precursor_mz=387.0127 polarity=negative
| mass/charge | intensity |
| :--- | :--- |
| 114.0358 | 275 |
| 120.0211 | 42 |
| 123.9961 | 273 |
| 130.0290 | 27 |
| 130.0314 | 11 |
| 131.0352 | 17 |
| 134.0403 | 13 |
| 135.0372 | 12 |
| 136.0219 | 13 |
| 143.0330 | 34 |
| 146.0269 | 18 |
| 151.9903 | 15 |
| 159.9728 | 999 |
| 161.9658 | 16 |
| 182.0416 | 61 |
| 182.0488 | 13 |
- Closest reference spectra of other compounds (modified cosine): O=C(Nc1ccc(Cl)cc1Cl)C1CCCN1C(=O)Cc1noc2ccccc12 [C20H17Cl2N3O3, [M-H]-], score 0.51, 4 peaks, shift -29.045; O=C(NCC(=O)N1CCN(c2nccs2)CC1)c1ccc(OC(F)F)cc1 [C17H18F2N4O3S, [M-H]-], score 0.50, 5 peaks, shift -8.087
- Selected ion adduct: [M-H]-
- Monoisotopic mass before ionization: 388.0193
- Which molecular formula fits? C16H12Cl2F2N2O3
- SMILES: O=C(CNC(=O)c1ccc(OC(F)F)cc1)Nc1cc(Cl)ccc1Cl
- Name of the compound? N-(2,5-dichlorophenyl)-2-{[4-(difluoromethoxy)phenyl]formamido}acetamide
- Instrument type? Bruker timsTOF Pro 2
- Energy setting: 60 eV
- Collision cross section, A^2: 185.3
